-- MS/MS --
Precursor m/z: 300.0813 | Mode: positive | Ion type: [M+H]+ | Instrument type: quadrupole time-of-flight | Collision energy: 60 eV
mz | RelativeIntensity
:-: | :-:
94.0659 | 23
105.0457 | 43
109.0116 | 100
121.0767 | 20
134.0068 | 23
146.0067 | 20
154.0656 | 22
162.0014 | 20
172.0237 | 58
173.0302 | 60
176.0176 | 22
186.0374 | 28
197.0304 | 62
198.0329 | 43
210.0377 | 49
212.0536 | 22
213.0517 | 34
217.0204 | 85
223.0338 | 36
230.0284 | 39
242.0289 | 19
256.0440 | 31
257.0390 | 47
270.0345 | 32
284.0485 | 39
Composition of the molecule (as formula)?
C15H13N3O2S
Canonical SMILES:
Cc1c(C=Cc2nc3ccc(C(=O)O)cc3s2)cnn1C
